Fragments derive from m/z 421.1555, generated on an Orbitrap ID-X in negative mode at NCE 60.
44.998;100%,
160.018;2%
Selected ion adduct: [M+HCOO]-
Formula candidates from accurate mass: C18H24N4O3S (+1.0 ppm), C17H26ClFN2O4 (+2.1 ppm), C16H29N2O4PS (-3.4 ppm); 48 CHNOPSFCl formulas within 5 ppm
Candidate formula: C18H24N4O3S
Precursor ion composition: C19H25N4O5S-
Which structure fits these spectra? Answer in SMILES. Cn1cnc(S(=O)(=O)N2CCC(C(=O)NCCc3ccccc3)CC2)c1
